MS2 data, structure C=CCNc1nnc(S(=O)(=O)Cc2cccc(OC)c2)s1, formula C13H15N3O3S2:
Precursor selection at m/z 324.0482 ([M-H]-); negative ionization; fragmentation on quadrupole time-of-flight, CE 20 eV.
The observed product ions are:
m/e: 63.963 81.046 121.066 185.028 324.050
int: 0.146 0.058 0.044 1.000 0.076
assignment: [O2S-] - [C8H9O-] [C8H9O3S-] [C13H14N3O3S2-]
